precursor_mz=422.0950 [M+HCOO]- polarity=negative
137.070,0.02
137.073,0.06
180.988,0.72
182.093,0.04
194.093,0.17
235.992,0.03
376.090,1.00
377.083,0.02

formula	C18H20ClN3O2S
fragments	376.090 C18H19ClN3O2S-; 194.093 C9H12N3O2-; 180.988 C9H6ClS-
smiles	Cc1c(CNC(=O)N2CCC3(CNC(=O)C3)C2)sc2ccc(Cl)cc12
instrument	Bruker timsTOF Pro 2
collision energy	20/40/60 eV combined
ccs	203.7
